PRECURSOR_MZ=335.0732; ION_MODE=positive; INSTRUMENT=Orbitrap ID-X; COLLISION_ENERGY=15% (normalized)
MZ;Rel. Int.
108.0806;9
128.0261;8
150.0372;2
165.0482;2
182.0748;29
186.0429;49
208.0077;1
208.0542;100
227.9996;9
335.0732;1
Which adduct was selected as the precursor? [M+H]+. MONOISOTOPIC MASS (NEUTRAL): 334.0655. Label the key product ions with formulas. 227.9996 C8H7ClN3OS+, 208.0542 C9H10N3OS+, 186.0429 C7H9ClN3O+, 182.0748 C8H12N3S+, 128.0261 C6H7ClN+, 108.0806 C7H10N+. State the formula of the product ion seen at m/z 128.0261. C6H7ClN+. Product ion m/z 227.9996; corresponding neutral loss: C7H9N. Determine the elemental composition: C15H15ClN4OS. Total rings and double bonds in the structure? 10. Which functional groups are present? aniline nitrogen, urea, benzene ring, aryl chloride. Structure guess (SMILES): Cc1ccc(NC(=S)NNC(=O)Nc2ccc(Cl)cc2)cc1.
